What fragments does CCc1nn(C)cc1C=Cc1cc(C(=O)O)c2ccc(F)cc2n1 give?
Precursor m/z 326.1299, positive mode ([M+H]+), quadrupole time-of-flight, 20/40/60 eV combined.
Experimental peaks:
326.131   1.000 <C18H17FN3O2+>
185.064   0.131
186.071   0.084
230.061   0.062
223.072   0.051
224.081   0.050
121.077   0.049 <C7H9N2+>
198.071   0.049
266.108   0.047 <C16H13FN3+>
252.094   0.045 <C15H11FN3+>
222.071   0.043
211.069   0.040
146.041   0.038 <C9H5FN+>
225.084   0.037
242.061   0.035
Ion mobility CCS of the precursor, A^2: 182.3
